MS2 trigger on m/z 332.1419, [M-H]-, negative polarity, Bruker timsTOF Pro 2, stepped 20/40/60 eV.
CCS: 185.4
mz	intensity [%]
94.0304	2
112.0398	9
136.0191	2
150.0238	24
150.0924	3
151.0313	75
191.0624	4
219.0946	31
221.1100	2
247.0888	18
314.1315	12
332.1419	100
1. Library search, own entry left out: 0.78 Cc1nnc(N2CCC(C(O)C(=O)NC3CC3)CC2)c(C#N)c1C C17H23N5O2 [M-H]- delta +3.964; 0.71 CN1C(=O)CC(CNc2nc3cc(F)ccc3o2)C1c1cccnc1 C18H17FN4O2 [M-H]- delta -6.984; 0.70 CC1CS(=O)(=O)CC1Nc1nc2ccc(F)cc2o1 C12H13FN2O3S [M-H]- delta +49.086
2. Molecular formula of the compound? C17H20FN3O3
3. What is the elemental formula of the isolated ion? C17H19FN3O3-
4. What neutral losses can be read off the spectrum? H2O (water) to 314.1315
5. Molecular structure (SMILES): O=C(NC1CC1)C(O)C1CCN(c2nc3cc(F)ccc3o2)CC1
6. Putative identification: N-cyclopropyl-2-[1-(5-fluoro-1,3-benzoxazol-2-yl)piperidin-4-yl]-2-hydroxyacetamide
